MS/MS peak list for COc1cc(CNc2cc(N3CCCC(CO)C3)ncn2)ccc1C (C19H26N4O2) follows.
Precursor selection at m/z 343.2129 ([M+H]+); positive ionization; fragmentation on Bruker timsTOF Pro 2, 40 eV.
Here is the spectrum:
79.054 / 2 C6H7+
103.055 / 3 C8H7+
105.070 / 6 C8H9+
120.057 / 5 C6H6N3+
135.081 / 100 C9H11O+
209.140 / 7 C10H17N4O+
221.140 / 5 C11H17N4O+
343.212 / 4 C19H27N4O2+
Ion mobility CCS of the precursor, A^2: 190.2
